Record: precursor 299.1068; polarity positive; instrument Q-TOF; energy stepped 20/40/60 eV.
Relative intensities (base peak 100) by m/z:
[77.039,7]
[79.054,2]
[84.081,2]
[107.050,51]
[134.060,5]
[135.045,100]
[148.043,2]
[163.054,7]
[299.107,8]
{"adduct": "[M+H]+", "neutral_mass": "298.0987", "precursor_ion": "C13H19N2O4S+", "formula": "C13H18N2O4S", "rdbe": "6", "groups": "carboxylic acid; sulfonamide; benzene ring; pyrrolidine", "smiles": "CC1CCN(S(=O)(=O)NCc2ccc(C(=O)O)cc2)C1"}
